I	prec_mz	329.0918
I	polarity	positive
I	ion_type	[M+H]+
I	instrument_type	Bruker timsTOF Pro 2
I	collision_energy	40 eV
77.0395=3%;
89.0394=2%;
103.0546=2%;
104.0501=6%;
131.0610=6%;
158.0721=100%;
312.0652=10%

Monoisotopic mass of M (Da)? 328.0839
PRECURSOR_FORMULA: C15H14ClN6O+
Q: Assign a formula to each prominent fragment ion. 312.0652 C15H11ClN5O+; 158.0721 C9H8N3+; 104.0501 C7H6N+; 77.0395 C6H5+
Composition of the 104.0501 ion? C7H6N+
From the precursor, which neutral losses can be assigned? H3N (ammonia) to 312.0652
Key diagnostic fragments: 77.0395 = phenyl
Deduce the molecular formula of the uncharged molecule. C15H13ClN6O
Calculate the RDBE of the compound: 12
Which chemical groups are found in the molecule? amide; benzene ring; pyridine; aryl chloride
Top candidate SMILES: c1(C(N)=O)cnc(NCc2cccc(-n3cncn3)c2)c(Cl)c1
